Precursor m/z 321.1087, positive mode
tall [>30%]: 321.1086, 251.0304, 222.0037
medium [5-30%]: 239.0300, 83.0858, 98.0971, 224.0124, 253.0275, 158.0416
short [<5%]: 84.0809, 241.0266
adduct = [M+H]+
candidate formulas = C13H18F2N2O3S (+2.5 ppm), C18H15F3O2 (-3.1 ppm), C14H11F3N6 (+5.3 ppm); 69 CHNOPSFCl formulas within 10 ppm
formula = C13H18F2N2O3S
fragments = 251.0304 C8H9F2N2O3S+, 239.0300 C7H9F2N2O3S+, 222.0037 C7H6F2NO3S+, 98.0971 C6H12N+, 83.0858 C6H11+
diagnostic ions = 84.0809 = tetrahydropyridinium (piperidine type)
smiles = C1CCC(C)N(S(=O)(=O)c2cccnc2OCC(F)F)C1
name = 2-(2,2-difluoroethoxy)-3-[(2-methylpiperidin-1-yl)sulfonyl]pyridine
instrument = Bruker timsTOF Pro 2
collision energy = 20 eV
ccs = 157.5
